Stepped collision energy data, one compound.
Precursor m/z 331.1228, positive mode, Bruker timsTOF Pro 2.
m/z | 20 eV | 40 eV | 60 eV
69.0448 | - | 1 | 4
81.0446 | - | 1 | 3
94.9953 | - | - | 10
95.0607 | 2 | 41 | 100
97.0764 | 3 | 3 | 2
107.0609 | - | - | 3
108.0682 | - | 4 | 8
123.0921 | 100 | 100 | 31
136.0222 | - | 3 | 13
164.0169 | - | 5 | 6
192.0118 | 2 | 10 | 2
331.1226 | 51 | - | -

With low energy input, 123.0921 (C7H11N2+) is the prominent product ion; with high energy input, 95.0607 (C5H7N2+) is.
Adduct: [M+H]+
Fragments: 136.0222 C7H6NS+, 123.0921 C7H11N2+, 95.0607 C5H7N2+
Formula: C16H18N4O2S
Smiles: CCn1ccnc1C(C)NC(=O)c1coc(-c2csc(C)n2)c1
